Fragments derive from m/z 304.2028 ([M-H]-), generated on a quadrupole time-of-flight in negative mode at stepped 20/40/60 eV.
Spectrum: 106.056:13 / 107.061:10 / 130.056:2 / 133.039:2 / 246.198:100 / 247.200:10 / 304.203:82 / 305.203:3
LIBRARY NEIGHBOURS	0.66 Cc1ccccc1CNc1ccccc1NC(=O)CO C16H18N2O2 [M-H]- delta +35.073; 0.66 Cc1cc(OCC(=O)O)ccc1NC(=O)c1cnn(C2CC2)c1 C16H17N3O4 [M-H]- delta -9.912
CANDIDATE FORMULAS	C17H27N3O2 (-0.8 ppm), C10H27N9S (-3.1 ppm), C15H26F3N3 (+7.2 ppm), C13H23N9 (+8.0 ppm); 9 CHNOPSFCl formulas within 10 ppm
FORMULA	C17H27N3O2
RDBE	6
GROUPS	amide; alcohol; tertiary amine; aniline nitrogen; benzene ring; piperidine
SMILES	CC(C)CN1CCC(Nc2cccc(NC(=O)CO)c2)CC1
NAME	2-hydroxy-N-(3-{[1-(2-methylpropyl)piperidin-4-yl]amino}phenyl)acetamide
